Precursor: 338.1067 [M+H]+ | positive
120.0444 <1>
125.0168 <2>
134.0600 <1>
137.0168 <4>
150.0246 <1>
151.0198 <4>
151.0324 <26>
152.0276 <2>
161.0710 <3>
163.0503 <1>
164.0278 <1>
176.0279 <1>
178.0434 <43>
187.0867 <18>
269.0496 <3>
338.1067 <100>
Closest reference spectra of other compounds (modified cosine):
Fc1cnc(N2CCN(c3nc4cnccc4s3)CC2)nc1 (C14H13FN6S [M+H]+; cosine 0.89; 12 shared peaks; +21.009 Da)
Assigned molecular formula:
C17H15N5OS
What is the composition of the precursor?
C17H16N5OS+
Annotate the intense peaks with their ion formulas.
187.0867 C11H11N2O+, 178.0434 C8H8N3S+, 151.0198 C6H5N3S+
What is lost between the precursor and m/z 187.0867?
C6H5N3S
Enter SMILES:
c1ccc2oc(N3CCN(c4nc5cnccc5s4)CC3)nc2c1
Instrument:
Orbitrap ID-X
CE:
NCE 20/60 merged
